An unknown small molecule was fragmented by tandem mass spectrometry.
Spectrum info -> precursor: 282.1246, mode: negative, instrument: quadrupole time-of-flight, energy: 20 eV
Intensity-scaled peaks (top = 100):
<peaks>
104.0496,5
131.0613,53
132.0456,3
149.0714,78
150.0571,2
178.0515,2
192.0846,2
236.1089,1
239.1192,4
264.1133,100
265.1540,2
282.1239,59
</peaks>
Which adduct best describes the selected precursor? [M-H]-. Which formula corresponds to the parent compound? C16H17N3O2. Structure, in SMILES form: Cc1cccc(NC(=O)CCc2ccncc2)c1C(N)=O.
